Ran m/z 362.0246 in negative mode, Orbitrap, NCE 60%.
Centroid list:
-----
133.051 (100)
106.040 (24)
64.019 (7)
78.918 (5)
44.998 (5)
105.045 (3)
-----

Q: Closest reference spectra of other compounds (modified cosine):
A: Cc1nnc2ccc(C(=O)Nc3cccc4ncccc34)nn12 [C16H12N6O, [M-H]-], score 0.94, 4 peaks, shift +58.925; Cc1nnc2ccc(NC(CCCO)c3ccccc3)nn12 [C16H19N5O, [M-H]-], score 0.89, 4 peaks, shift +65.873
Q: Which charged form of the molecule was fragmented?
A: [M+HCOO]-
Q: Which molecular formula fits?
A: C13H12BrN5
Q: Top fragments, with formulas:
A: 133.051 C6H5N4-; 78.918 Br-
Q: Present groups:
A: benzene ring; aryl bromide
Q: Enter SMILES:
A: Cc1nnc2ccc(NCc3ccc(Br)cc3)nn12
Q: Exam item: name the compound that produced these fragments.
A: N-[(4-bromophenyl)methyl]-3-methyl-[1,2,4]triazolo[4,3-b]pyridazin-6-amine
